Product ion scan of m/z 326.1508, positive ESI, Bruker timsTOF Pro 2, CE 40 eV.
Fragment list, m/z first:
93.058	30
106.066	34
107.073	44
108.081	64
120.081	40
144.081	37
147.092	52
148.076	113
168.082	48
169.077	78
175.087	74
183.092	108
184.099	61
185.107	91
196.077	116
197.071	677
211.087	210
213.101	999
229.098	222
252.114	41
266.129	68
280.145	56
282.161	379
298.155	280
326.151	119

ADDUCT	[M+H]+
FORMULA	C18H19N3O3
SMILES	c1cccc(N(C)c2ccc(C(=O)N3CCCC3C(=O)O)cn2)c1
